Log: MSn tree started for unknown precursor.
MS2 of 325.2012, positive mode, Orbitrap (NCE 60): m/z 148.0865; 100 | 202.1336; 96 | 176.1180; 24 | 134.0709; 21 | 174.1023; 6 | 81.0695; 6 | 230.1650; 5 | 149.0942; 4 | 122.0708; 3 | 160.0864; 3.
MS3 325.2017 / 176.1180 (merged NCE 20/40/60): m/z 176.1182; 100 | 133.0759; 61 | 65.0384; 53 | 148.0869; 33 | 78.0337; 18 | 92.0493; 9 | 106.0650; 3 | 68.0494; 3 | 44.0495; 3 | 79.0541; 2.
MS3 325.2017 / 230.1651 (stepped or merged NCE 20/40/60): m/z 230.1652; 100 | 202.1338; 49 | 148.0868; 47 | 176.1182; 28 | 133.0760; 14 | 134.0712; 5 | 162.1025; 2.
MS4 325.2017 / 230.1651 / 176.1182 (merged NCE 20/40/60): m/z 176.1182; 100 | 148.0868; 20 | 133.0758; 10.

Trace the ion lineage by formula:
C19H25N4O+, minus C9H11NO gives C10H14N3+
C19H25N4O+, minus C5H5NO gives C14H20N3+, minus C4H6 gives C10H14N3+
In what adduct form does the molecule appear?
[M+H]+
Candidate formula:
C19H24N4O
What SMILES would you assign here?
c1cc(OCC2CCCN(c3cc(C4CCC4)ncn3)C2)ccn1
